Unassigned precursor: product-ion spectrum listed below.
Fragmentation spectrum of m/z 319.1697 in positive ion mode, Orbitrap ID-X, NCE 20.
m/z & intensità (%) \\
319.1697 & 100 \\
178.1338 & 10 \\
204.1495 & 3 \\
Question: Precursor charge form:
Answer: [M+H]+
Question: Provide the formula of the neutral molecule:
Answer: C15H22N6S
Question: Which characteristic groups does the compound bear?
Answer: piperazine
Question: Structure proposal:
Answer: Cc1nnc(N2CCN(c3ccc(C(C)(C)C)nn3)CC2)s1
